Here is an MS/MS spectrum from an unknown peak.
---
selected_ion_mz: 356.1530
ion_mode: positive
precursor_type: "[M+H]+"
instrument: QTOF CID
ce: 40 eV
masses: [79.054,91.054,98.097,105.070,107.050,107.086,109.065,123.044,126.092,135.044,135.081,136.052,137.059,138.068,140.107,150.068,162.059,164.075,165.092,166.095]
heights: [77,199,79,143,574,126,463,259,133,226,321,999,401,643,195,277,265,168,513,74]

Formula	C17H25NO5S
Smiles	CCN(C(=O)C(C)Oc1ccc(C)cc1OC)C1CCS(=O)(=O)C1
Name	N-(1,1-dioxo-1lambda6-thiolan-3-yl)-N-ethyl-2-(2-methoxy-4-methylphenoxy)propanamide
